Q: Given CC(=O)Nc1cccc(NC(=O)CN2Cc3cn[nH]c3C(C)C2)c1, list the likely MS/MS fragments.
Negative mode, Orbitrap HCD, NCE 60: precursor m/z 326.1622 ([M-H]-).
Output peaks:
small peaks	150.1029 [C8H12N3-] 66.0344 [C4H4N-] 136.0873 [C7H10N3-] 161.0590 [C8H7N3O-] 121.0764 [C7H9N2-] 148.0873 [C8H10N3-] 41.9981 [CNO-] 184.0148 93.0453 [C5H5N2-]
mid-size peaks	149.0714 [C8H9N2O-] 164.0822 [C8H10N3O-] 206.0928 [C10H12N3O2-]
big peaks	107.0610 [C6H7N2-] 175.0506 [C9H7N2O2-] 133.0402 [C7H5N2O-]
